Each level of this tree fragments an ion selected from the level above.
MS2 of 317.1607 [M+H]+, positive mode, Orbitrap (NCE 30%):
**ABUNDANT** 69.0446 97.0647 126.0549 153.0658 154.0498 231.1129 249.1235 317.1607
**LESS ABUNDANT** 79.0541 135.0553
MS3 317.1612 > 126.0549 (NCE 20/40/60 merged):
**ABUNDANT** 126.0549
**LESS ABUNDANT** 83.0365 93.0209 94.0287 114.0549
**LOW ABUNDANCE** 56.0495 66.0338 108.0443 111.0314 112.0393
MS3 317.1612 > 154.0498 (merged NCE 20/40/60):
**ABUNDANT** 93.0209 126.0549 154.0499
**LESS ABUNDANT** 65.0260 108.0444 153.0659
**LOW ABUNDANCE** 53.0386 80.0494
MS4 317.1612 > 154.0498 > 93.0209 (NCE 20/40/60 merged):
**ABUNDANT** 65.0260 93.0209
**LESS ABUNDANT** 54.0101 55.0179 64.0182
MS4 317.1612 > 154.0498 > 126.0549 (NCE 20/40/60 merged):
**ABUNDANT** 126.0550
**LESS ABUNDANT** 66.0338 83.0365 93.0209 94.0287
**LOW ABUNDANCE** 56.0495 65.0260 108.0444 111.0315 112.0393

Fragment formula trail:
C16H21N4O3+ -(C10H13N3O)-> C6H8NO2+
Q: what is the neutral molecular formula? C16H20N4O3. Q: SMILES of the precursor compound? C1(Cn2ccnc2)CC(O)C(NC(=O)c2cccc(OC)n2)C1.
